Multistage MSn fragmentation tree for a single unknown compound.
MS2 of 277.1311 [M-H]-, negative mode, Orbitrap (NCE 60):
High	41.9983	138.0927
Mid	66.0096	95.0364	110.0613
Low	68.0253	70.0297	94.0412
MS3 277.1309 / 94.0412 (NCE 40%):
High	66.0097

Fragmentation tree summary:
C13H17N4O3-, minus C9H13NO3 gives C4H4N3-
Q: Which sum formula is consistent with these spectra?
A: C13H18N4O3
Q: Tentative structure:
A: Cn1ncc(CNC(=O)C2(C(=O)O)CC3(CCC3)C2)n1
